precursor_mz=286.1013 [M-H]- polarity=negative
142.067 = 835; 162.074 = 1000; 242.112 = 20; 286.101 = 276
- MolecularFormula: C12H15F2N3O3
- MS2 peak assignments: 162.074 C7H10F2NO-; 142.067 C7H9FNO-
- Name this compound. 2-[3-(4,4-difluorocyclohexaneamido)-1H-pyrazol-1-yl]acetic acid
- In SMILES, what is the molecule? O=C(O)Cn1ccc(NC(=O)C2CCC(F)(F)CC2)n1
- Which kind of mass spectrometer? Bruker timsTOF Pro 2
- Which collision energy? 20/40/60 eV combined
- CCS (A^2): 168.8
